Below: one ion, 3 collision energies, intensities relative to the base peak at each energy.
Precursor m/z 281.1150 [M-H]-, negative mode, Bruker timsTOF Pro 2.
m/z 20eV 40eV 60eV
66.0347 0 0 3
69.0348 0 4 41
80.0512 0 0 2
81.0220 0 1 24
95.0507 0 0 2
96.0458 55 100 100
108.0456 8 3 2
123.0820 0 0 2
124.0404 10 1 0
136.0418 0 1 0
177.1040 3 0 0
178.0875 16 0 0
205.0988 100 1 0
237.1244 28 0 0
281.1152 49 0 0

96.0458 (C5H6NO-) becomes the base peak at high energy, while 205.0988 (C11H13N2O2-) holds that role at low energy.
{"fragments": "237.1244 C12H17N2O3-; 205.0988 C11H13N2O2-; 178.0875 C10H12NO2-; 124.0404 C6H6NO2-; 96.0458 C5H6NO-; 81.0220 C4H3NO-; 69.0348 C4H5O-", "formula": "C13H18N2O5", "smiles": "CCc1ncoc1C(=O)N1CCC(COC)(C(=O)O)C1"}
